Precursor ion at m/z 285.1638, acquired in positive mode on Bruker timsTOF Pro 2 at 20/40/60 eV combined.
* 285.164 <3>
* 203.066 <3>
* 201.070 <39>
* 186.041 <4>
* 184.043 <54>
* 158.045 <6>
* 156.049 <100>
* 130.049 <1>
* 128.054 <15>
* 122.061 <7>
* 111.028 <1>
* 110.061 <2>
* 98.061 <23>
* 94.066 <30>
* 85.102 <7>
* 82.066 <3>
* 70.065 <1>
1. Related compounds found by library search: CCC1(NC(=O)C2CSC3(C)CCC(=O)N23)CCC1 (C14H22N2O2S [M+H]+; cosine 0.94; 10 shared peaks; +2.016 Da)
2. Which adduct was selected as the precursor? [M+H]+
3. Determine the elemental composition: C14H24N2O2S
4. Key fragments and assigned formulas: 201.070 C8H13N2O2S+; 184.043 C8H10NO2S+; 156.049 C7H10NOS+
5. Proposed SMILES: CCC(C)(CC)NC(=O)C1CSC2(C)CCC(=O)N12
